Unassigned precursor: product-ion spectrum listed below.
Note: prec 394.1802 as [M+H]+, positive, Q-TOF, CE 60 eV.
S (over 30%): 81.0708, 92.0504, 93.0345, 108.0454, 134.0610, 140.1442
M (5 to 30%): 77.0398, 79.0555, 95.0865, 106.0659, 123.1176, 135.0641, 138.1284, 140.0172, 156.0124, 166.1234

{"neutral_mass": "393.1722", "precursor_ion": "C19H28N3O4S+", "fragments": "140.1442 C9H18N+, 134.0610 C8H8NO+, 108.0454 C6H6NO+, 93.0345 C6H5O+, 92.0504 C6H6N+", "formula": "C19H27N3O4S", "rdbe": "8", "groups": "amide; sulfonamide; benzene ring; piperidine", "name": "N-(4-{[2-(decahydroisoquinolin-2-yl)-2-oxoethyl]sulfamoyl}phenyl)acetamide", "smiles": "CC(=O)Nc1ccc(S(=O)(=O)NCC(=O)N2CCC3CCCCC3C2)cc1"}
